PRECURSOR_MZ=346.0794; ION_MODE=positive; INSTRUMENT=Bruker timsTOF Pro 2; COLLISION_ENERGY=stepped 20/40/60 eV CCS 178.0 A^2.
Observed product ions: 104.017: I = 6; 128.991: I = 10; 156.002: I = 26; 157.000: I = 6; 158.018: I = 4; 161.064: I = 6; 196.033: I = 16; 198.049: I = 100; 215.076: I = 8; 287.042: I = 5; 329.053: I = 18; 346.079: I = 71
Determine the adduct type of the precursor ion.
[M+H]+
Formula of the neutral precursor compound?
C14H17ClFN3O2S
Structural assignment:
NC(=O)CSCC(=O)NC1CCN(c2ccc(F)c(Cl)c2)C1
